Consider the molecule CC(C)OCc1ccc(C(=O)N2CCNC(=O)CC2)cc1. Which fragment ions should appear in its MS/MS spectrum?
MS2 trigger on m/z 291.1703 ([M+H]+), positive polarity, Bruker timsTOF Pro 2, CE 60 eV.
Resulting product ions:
77.040: 169 / 79.055: 64 / 89.039: 999 / 91.055: 104 / 107.050: 96 / 135.045: 116 / 135.056: 22
Collision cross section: 177.3
